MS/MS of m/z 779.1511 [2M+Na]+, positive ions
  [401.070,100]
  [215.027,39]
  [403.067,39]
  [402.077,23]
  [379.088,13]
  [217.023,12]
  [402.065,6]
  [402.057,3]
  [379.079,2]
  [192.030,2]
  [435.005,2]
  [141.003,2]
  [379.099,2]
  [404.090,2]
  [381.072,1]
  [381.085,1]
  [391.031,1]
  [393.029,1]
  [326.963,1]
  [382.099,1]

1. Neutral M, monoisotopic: 378.0805
2. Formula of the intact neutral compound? C18H19ClN2O3S
3. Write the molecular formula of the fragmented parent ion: C36H38Cl2N4NaO6S2+
4. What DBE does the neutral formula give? 10
5. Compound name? N-(1-{4-chloro-[1,1'-biphenyl]-3-carbonyl}pyrrolidin-3-yl)methanesulfonamide
6. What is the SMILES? CS(=O)(=O)NC1CCN(C(=O)c2cc(-c3ccccc3)ccc2Cl)C1
7. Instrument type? Bruker timsTOF Pro 2
8. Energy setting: 60 eV
9. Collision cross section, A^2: 263.5
